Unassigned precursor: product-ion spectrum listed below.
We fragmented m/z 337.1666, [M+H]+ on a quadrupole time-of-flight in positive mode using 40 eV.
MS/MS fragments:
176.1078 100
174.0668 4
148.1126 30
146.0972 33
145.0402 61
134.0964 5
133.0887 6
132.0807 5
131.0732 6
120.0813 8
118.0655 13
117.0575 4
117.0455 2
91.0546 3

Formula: C19H20N4O2
Smiles: C1CN(c2ccccc2CNC(=O)c2cn3ccccc3n2)CCO1
